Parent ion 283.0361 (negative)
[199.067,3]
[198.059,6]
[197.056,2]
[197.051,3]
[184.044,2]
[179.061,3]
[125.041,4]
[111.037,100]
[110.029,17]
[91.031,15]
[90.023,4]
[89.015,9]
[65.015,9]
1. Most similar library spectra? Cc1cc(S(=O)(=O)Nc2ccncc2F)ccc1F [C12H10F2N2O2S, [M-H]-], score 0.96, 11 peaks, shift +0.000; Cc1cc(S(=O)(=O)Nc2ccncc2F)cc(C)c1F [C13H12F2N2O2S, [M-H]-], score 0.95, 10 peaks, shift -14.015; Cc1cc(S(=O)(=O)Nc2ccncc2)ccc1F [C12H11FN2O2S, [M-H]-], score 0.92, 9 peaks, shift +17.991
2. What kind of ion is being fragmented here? [M-H]-
3. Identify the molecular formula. C12H10F2N2O2S
4. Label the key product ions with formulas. 111.037 C5H4FN2-
5. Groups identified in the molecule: sulfonamide, benzene ring, pyridine, aryl fluoride
6. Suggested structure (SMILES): Cc1cc(F)cc(S(=O)(=O)Nc2ccncc2F)c1
7. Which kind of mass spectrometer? Bruker timsTOF Pro 2
8. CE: 60 eV
9. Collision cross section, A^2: 157.6
